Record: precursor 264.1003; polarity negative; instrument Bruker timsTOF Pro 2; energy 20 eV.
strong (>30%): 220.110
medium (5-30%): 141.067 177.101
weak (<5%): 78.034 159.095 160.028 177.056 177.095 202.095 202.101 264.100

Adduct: [M-H]-
Neutral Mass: 265.1063
Precursor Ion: C12H14N3O4-
Fragments: 220.110 C11H14N3O2-, 141.067 C6H9N2O2-
Neutral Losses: CO2 (carbon dioxide) to 220.110
Formula: C12H15N3O4
Rdbe: 7
Groups: carboxylic acid, amide, pyridine
Smiles: CC(C)C(NC(=O)c1cccc(C(=O)O)n1)C(N)=O
Name: 6-[(1-carbamoyl-2-methylpropyl)carbamoyl]pyridine-2-carboxylic acid
